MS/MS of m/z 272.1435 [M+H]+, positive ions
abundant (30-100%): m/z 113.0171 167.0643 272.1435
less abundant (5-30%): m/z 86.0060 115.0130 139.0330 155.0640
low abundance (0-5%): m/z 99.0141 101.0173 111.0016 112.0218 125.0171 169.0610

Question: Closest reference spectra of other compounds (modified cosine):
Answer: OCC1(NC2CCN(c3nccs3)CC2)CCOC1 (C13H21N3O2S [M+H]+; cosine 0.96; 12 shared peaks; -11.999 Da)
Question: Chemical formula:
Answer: C12H21N3O2S
Question: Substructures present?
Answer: alcohol, methoxy, secondary amine, piperidine, thiazole
Question: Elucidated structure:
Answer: COCC(O)CNC1CCN(c2nccs2)CC1
Question: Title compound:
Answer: (2R)-1-methoxy-3-{[1-(1,3-thiazol-2-yl)piperidin-4-yl]amino}propan-2-ol
Question: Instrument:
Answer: Bruker timsTOF Pro 2
Question: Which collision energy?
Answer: 20/40/60 eV combined
Question: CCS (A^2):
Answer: 160.1
